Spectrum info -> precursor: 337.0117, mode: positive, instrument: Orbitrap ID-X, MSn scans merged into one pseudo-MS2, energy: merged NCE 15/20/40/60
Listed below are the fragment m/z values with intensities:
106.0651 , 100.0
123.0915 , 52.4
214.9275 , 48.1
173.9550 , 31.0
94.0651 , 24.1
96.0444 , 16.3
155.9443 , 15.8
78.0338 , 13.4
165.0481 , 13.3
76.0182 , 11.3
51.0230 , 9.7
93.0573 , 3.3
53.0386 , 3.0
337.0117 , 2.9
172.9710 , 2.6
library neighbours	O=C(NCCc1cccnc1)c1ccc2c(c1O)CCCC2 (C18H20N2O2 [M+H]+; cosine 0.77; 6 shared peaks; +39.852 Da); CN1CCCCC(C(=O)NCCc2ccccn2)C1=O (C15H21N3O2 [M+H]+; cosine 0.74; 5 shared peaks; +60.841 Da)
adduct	[M+H]+
formula	C13H13BrN4S
fragments	214.9275 C6H4BrN2S+; 155.9443 C5H3BrN+; 106.0651 C7H8N+; 94.0651 C6H8N+; 78.0338 C5H4N+
groups	thiol, pyridine, aryl bromide
smiles	SC(=NCCc1ccccn1)Nc1ccc(Br)cn1
